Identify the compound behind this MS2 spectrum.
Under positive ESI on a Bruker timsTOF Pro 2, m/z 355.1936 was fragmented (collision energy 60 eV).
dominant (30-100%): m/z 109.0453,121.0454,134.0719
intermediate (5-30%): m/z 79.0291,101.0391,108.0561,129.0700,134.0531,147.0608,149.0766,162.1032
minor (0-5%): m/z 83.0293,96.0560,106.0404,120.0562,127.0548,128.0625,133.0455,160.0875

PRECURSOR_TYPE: [M+H]+
Candidate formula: C20H23FN4O
Count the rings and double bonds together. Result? 11
Substructures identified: amide, aniline nitrogen, benzene ring, piperidine, pyrimidine, aryl fluoride
Structure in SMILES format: O=C(NC1CCCN(c2ncccn2)C1)C1(c2cccc(F)c2)CCC1
Name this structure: 1-(3-fluorophenyl)-N-[1-(pyrimidin-2-yl)piperidin-3-yl]cyclobutane-1-carboxamide
